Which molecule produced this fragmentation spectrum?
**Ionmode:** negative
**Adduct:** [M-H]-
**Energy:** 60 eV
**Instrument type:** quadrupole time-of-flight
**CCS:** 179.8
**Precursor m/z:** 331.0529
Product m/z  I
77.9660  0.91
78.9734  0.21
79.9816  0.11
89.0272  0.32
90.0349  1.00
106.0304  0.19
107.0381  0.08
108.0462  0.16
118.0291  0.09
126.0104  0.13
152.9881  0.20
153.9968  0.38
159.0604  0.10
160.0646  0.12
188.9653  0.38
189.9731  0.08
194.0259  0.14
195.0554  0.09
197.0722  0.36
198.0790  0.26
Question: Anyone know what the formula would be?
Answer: C13H17ClN2O4S
Question: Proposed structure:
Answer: CC1(C)C(O)CCN1C(=O)c1ccc(S(N)(=O)=O)cc1Cl
